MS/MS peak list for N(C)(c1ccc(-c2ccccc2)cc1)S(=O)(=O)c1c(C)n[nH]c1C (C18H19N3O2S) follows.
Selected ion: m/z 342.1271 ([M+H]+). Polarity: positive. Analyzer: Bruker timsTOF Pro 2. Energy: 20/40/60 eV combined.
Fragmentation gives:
**S (above 30% of base peak)** 96.068 [C5H8N2+] 182.097 [C13H12N+] 183.104 [C13H13N+] 342.128 [C18H20N3O2S+]
**M (5-30%)** 95.061 [C5H7N2+] 152.062 [C12H8+] 153.070 [C12H9+] 154.078 [C12H10+] 161.039 169.089 [C12H11N+]
**W (below 5%)** 141.070 168.081 [C12H10N+]
CCS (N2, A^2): 185.6
